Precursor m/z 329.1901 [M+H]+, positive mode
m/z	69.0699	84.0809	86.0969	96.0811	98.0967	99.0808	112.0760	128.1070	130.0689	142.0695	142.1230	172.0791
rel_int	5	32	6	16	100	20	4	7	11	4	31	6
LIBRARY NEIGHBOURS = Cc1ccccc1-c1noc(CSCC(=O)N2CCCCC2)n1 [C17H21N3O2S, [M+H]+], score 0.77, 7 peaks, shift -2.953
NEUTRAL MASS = 328.1821
FORMULA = C16H28N2O3S
SMILES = COC1CN(C(=O)CSCC(=O)N2CCCCC2)CCC1C
INSTRUMENT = Bruker timsTOF Pro 2
COLLISION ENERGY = 60 eV
CCS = 179.0
